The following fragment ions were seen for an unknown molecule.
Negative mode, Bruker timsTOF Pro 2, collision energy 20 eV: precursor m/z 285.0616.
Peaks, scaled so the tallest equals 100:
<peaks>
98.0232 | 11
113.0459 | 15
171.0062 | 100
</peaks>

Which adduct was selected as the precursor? [M-H]-. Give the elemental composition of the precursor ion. C11H8F3N4O2-. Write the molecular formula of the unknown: C11H9F3N4O2. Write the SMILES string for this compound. COc1nc(NC(=O)Cc2cc(F)c(F)cc2F)n[nH]1.
